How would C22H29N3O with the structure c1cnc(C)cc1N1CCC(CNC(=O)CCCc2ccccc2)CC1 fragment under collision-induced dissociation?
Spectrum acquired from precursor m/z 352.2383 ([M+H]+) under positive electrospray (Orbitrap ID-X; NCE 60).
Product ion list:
91.0541	87	C7H7+
109.0759	20	C6H9N2+
121.0759	31	C7H9N2+
122.0837	36	C7H10N2+
129.0698	35	C10H9+
134.0838	16	C8H10N2+
135.0916	17	C8H11N2+
147.0802	21	C10H11O+
175.1230	19	C11H15N2+
189.1386	100	C12H17N2+
206.1653	76	C12H20N3+
352.2383	93	C22H30N3O+
